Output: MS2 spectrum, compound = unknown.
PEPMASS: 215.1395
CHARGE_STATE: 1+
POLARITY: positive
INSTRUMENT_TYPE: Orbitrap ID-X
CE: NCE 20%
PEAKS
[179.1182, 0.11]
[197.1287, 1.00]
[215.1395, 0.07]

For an [M+H]+ ion, the uncharged species has mass 215.1395 - 1.0073 = 214.1322 Da.
One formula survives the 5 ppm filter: C10H18N2O3, +2.2 ppm off, RDBE 3.
Main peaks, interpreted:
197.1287 C10H17N2O2+, loss of water (H2O)
179.1182 C10H15N2O+, loss of two waters (H4O2)
Verdict: d-Desthiobiotin, formula C10H18N2O3, SMILES CC1NC(=O)NC1CCCCCC(=O)O.
Be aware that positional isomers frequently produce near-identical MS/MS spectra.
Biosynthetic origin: Alkaloids / Histidine alkaloids
